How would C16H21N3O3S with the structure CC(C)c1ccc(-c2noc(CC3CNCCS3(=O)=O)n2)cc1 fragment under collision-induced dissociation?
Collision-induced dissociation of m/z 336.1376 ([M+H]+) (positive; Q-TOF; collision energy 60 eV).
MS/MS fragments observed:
LARGE (> 30 %) | 91.0549, 96.0451
MEDIUM (5–30 %) | 68.0501, 82.0656, 103.0547, 104.0629, 112.0221, 117.0700, 119.0869, 145.0763, 146.0965, 161.1081
Collision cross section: 180.6
